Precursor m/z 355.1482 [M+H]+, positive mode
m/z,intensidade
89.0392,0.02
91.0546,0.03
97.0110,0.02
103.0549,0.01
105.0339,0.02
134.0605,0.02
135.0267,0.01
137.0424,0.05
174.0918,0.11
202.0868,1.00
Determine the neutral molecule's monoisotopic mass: 354.1402. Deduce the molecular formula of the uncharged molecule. C20H22N2O2S. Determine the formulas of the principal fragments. 202.0868 C12H12NO2+; 174.0918 C11H12NO+; 137.0424 C8H9S+; 91.0546 C7H7+. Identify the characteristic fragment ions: 91.0546 = benzyl/tropylium. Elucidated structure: O=C1CCCN1Cc1ccc(C(=O)N2CCCC2c2cccs2)cc1. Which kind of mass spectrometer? Bruker timsTOF Pro 2. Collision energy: 40 eV. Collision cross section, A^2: 180.8.
